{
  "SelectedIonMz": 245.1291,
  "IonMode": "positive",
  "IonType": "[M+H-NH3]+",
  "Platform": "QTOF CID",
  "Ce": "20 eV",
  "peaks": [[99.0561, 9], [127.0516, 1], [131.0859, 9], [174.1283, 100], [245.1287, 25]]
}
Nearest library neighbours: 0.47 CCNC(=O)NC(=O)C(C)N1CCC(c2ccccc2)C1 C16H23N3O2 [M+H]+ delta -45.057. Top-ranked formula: C14H19N3O2. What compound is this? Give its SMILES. C(C)(C(=O)NC(N)=O)N1CCC(c2ccccc2)C1.
